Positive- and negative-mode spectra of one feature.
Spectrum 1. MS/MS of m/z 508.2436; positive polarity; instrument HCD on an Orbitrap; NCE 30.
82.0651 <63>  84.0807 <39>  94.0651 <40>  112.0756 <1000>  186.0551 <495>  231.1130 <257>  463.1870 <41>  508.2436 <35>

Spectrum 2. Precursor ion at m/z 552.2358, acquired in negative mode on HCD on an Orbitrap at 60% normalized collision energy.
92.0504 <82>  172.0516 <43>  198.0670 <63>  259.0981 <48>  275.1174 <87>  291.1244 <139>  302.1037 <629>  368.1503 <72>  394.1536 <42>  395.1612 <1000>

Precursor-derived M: 507.2363 from 508.2436 as [M+H]+; 507.2376 from 552.2358 as [M+HCOO]-.
- Molecular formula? C29H29N7O2
- For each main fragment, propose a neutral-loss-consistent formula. from the [M+H]+ precursor, 463.1870 C27H23N6O2+; 231.1130 C13H15N2O2+; 186.0551 C11H8NO2+; 112.0756 C6H10NO+; 82.0651 C5H8N+
- Classification: Benzenoids > Benzene and substituted derivatives > Anilides
- Connectivity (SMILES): CN(C)CC=CC(=O)Nc1cccc(C(=O)Nc2ccc(Nc3nccc(-c4cccnc4)n3)c(C)c2)c1
- Title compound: JNK-IN-8
